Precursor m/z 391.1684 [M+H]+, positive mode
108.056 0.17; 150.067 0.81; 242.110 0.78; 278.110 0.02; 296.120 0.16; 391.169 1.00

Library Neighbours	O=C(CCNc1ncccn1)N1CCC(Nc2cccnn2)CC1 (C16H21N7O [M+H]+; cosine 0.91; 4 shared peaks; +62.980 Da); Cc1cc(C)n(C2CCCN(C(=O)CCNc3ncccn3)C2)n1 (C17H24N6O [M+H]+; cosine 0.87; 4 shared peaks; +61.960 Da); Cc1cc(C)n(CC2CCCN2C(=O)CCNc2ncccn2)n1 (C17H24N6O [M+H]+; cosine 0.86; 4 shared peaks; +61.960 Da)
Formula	C21H19FN6O
Rdbe	15
Smiles	O=C(CCNc1ncccn1)Nc1ccc2[nH]c(Cc3ccccc3F)nc2c1
Instrument	Bruker timsTOF Pro 2
Collision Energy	20 eV
Ccs	203.6
